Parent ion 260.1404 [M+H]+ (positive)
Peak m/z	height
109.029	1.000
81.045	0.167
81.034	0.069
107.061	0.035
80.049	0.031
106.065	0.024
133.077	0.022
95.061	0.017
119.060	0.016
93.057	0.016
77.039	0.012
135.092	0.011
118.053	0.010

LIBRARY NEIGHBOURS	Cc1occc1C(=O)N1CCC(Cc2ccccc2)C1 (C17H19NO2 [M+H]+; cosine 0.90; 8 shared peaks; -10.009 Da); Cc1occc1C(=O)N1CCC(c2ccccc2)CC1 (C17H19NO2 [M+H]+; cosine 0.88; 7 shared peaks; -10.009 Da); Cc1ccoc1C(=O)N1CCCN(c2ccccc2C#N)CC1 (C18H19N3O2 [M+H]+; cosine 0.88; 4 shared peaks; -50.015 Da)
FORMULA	C14H17N3O2
FRAGMENTS	109.029 C6H5O2+; 107.061 C6H7N2+; 81.045 C4H5N2+; 81.034 C5H5O+; 80.049 C5H6N+
GROUPS	amide, piperidine, furan, pyrazole
SMILES	Cc1ccoc1C(=O)N1CCCC(c2ccn[nH]2)C1
INSTRUMENT	Bruker timsTOF Pro 2
COLLISION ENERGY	60 eV
CCS	155.7
